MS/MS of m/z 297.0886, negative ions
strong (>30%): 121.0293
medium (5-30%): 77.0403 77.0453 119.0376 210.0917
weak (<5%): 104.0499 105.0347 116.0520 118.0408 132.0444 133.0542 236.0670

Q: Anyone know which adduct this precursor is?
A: [M-H]-
Q: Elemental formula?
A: C16H14N2O4
Q: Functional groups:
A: carboxylic acid, amide, benzene ring
Q: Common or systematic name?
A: 4-{[carbamoyl(phenyl)methyl]carbamoyl}benzoic acid
Q: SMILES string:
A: NC(=O)C(NC(=O)c1ccc(C(=O)O)cc1)c1ccccc1
Q: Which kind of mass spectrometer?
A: Bruker timsTOF Pro 2
Q: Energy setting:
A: 40 eV
Q: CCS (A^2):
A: 182.2
